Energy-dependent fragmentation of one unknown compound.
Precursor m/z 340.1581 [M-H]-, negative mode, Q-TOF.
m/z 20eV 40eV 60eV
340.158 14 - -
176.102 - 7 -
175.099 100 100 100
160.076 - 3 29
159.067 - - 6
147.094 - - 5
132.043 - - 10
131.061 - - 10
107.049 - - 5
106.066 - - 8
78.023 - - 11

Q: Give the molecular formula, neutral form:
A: C18H20FN5O
Q: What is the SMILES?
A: CC(C)c1nnc2ccc(NC(=O)NCCc3cccc(F)c3)cn12
Q: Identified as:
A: 1-[2-(3-fluorophenyl)ethyl]-3-[3-(propan-2-yl)-[1,2,4]triazolo[4,3-a]pyridin-6-yl]urea
